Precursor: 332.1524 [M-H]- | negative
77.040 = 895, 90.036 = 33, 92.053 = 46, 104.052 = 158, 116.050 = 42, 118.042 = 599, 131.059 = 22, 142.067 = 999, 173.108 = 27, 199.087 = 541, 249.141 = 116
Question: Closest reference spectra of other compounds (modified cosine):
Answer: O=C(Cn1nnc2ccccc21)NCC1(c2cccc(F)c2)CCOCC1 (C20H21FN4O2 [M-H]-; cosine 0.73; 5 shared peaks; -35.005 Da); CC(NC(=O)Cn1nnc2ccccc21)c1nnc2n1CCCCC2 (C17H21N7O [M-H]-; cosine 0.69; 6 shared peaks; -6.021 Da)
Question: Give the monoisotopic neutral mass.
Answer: 333.1590
Question: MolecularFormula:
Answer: C19H19N5O
Question: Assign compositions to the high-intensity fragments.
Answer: 199.087 C12H11N2O-, 142.067 C10H8N-, 118.042 C6H4N3-, 116.050 C8H6N-
Question: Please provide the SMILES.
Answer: O=C(Cn1nnc2ccccc21)NCCCc1c[nH]c2ccccc12
Question: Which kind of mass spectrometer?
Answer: Bruker timsTOF Pro 2
Question: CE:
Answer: 40 eV
Question: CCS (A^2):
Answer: 176.2
